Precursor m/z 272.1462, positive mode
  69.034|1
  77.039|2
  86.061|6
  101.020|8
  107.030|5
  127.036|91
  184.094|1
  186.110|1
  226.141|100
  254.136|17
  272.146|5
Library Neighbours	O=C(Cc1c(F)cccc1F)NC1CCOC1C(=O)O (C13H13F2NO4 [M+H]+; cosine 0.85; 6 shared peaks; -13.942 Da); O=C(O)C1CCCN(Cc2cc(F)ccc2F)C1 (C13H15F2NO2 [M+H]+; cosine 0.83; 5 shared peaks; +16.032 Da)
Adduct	[M+H]+
Formula	C14H19F2NO2
Fragments	254.136 C14H18F2NO+; 226.141 C13H18F2N+; 127.036 C7H5F2+; 86.061 C4H8NO+
Neutral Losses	H2O (water) to 254.136
Smiles	CC(CCc1ccc(F)c(F)c1)NC(=O)C(C)(C)O
Name	N-[4-(3,4-difluorophenyl)butan-2-yl]-2-hydroxy-2-methylpropanamide
Instrument	Bruker timsTOF Pro 2
Collision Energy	stepped 20/40/60 eV
Ccs	156.4
